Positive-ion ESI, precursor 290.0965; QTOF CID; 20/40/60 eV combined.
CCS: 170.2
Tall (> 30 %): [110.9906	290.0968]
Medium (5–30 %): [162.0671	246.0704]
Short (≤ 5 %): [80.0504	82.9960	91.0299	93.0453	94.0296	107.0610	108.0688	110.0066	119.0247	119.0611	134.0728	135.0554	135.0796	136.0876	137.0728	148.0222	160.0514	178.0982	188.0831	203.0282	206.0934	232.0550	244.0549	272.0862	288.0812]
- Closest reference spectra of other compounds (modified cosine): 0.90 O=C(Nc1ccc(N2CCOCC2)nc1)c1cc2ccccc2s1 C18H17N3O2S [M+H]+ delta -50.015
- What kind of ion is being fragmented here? [M+H]+
- Neutral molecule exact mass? 289.0885
- Molecular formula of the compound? C14H15N3O2S
- Major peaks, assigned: 246.0704 C12H12N3OS+, 162.0671 C8H8N3O+, 136.0876 C7H10N3+, 119.0247 C6H3N2O+, 110.9906 C5H3OS+
- Name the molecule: N-[6-(morpholin-4-yl)pyridin-3-yl]thiophene-2-carboxamide
- Can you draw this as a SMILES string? c1cc(NC(=O)c2cccs2)cnc1N1CCOCC1
